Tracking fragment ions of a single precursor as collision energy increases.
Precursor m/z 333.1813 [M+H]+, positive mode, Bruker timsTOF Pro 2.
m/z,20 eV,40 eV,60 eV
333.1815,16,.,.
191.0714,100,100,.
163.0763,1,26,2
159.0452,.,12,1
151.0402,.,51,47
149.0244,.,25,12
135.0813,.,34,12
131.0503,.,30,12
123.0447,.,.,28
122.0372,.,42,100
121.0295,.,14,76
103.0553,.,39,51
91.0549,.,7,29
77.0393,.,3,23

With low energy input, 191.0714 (C11H11O3+) is the prominent product ion; with high energy input, 122.0372 (C7H6O2+) is.
FORMULA	C18H24N2O4
SMILES	C=CCOc1ccc(C(=O)N2CCC(C(=O)N(C)C)C2)cc1OC
NAME	1-[3-methoxy-4-(prop-2-en-1-yloxy)benzoyl]-N,N-dimethylpyrrolidine-3-carboxamide
